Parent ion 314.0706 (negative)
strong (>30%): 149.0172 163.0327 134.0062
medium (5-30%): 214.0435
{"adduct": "[M-H]-", "candidate_formulas": "C7H16ClFN7O2P (+1.0 ppm), C14H13N5O2S (-3.6 ppm), C10H15F2NO8 (+4.1 ppm); 25 CHNOPSFCl formulas within 5 ppm", "formula": "C14H13N5O2S", "groups": "carboxylic acid, benzene ring, pyrrolidine, thiazole", "smiles": "O=C(O)c1cn(C2CCN(c3nc4ccccc4s3)C2)nn1", "instrument": "Orbitrap ID-X", "collision_energy": "NCE 30%"}
